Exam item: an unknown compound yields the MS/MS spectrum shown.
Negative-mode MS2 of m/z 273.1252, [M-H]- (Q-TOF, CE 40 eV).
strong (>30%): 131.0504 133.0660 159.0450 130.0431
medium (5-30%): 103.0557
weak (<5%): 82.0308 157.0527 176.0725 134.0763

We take [M-H]-, so the intact neutral weighs 273.1252 + 1.0073 = 274.1325 Da.
Candidates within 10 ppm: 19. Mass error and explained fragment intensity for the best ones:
C8H18N8OS +0.2 ppm, 86%
C15H18N2O3 +2.7 ppm, 100%
C13H15FN6 -6.4 ppm, 69%
C9H19N6O2P +6.4 ppm, 98%
C8H15FN8O2 +8.3 ppm, 99%
C15H18N2O3 is favoured by the fragmentation data (+2.7 ppm; RDBE 8).
Given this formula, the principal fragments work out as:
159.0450 C10H7O2-, loss of C5H10N2O
133.0660 C9H9O-, loss of C6H8N2O2
131.0504 C9H7O-, loss of C6H10N2O2
130.0431 C9H6O-, loss of C6H11N2O2
103.0557 C8H7-, loss of C7H10N2O3
Substructures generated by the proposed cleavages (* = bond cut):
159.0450 *C(=O)C1CCc2cccc(O)c21
133.0660 *C1CCc2cccc(O)c21
131.0504 *C1CCc2cccc(O)c21
Candidate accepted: NC(=O)CC1CN(C(=O)C2CCc3cccc(O)c32)C1, C15H18N2O3.
